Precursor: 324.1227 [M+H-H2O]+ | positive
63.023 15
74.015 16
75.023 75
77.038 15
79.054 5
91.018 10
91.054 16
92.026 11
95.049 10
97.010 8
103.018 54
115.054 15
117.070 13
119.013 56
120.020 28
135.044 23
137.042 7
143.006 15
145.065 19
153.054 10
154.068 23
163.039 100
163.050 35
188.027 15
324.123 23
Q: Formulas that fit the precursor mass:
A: C11H23N3O7S (+0.9 ppm), C19H19NO5 (-1.0 ppm), C20H20FNOS (+3.0 ppm), C10H18F3N7OS (+4.2 ppm); 30 CHNOPSFCl formulas within 5 ppm
Q: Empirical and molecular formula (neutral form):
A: C19H19NO5
Q: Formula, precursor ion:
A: C19H18NO4+
Q: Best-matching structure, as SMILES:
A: COC(=O)c1ccc(C(=O)NCC2(O)CCOc3ccccc32)cc1
Q: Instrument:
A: Orbitrap ID-X, MSn scans merged into one pseudo-MS2
Q: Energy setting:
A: stepped or merged NCE 20/30/40/60
